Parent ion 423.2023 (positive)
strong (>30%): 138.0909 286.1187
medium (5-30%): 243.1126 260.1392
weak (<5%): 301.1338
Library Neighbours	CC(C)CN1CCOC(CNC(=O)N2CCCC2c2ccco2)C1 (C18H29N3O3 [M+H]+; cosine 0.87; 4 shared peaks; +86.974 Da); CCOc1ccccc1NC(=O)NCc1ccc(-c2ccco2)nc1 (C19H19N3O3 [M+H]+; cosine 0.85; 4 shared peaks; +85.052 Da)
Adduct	[M+H]+
Candidate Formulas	C23H26N4O4 (-0.9 ppm), C25H33Cl2F (+1.6 ppm), C24H22N8 (-4.1 ppm), C16H31N4O7P (+4.7 ppm); 65 CHNOPSFCl formulas within 5 ppm
Formula	C23H26N4O4
Precursor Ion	C23H27N4O4+
Fragments	286.1187 C15H16N3O3+; 260.1392 C14H18N3O2+; 243.1126 C14H15N2O2+; 138.0909 C8H12NO+
Rdbe	13
Smiles	CCOc1ccc(-c2ccc(=O)n(CCNC(=O)Nc3cc(C)ccc3OC)n2)cc1
Instrument	Orbitrap ID-X
Collision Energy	NCE 20
